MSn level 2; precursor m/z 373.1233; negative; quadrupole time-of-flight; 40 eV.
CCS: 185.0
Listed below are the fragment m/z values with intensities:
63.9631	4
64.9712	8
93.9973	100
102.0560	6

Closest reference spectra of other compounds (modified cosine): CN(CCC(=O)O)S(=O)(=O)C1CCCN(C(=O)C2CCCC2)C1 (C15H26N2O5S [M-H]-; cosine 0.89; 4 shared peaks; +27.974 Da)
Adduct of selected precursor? [M-H]-
Formula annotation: C19H22N2O4S
Q: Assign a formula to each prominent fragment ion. 102.0560 C4H8NO2-, 93.9973 CH4NO2S-, 64.9712 HO2S-, 63.9631 O2S-
Q: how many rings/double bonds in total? 10
What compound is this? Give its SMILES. C1(c2ccccc2)Cc2ccccc2CN1S(=O)(=O)N(C)CCC(=O)O
